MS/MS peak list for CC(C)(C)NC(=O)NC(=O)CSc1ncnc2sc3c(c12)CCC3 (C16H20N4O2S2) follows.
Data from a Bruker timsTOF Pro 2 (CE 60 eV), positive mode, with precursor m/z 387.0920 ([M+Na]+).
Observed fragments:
Dominant (30-100%): [205.9972,221.0211 [C10H9N2S2+]]
Intermediate (5-30%): [148.0232,173.0174,249.0155 [C11H9N2OS2+]]
Minor (0-5%): [146.0076,188.0413]
Collision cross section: 199.0
